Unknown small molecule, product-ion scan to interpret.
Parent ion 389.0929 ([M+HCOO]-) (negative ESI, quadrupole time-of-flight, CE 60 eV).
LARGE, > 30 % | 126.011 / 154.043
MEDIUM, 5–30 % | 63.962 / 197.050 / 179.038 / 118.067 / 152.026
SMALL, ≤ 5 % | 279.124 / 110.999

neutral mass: 344.0961
precursor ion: C16H22ClN2O5S-
fragments: 154.043 C8H9ClN-; 152.026 C8H7ClN-; 126.011 C6H5ClN-; 118.067 C8H8N-; 63.962 O2S-
formula: C15H21ClN2O3S
rdbe: 6
groups: amide; aniline nitrogen; benzene ring; aryl chloride
smiles: N(CC1CCS(=O)(=O)CC1)C(=O)c1cc(Cl)ccc1NCC
